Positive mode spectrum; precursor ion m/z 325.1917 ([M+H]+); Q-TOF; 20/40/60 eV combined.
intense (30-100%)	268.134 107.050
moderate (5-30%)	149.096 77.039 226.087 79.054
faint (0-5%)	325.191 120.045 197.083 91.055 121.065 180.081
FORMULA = C20H24N2O2
PRECURSOR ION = C20H25N2O2+
FRAGMENTS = 268.134 C17H18NO2+; 226.087 C14H12NO2+; 197.083 C13H11NO+; 149.096 C10H13O+; 120.045 C7H6NO+; 107.050 C7H7O+; 79.054 C6H7+; 77.039 C6H5+
DIAGNOSTIC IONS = 91.055 = benzyl/tropylium; 77.039 = phenyl
SMILES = CC(C)Oc1ccccc1CNc1ccc(C(=O)NC2CC2)cc1
